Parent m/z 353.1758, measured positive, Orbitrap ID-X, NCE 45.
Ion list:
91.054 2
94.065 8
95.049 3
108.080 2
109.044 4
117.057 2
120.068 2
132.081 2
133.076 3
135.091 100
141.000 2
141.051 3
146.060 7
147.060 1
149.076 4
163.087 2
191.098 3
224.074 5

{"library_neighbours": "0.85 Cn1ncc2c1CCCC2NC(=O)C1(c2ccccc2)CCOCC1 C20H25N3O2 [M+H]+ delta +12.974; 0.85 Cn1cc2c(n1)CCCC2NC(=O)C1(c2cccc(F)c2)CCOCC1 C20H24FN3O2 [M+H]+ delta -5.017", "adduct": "[M+H]+", "formula": "C20H21FN4O", "smiles": "Cc1ccc(F)cc1C1(c2noc(C3CCc4cnn(C)c4C3)n2)CC1"}
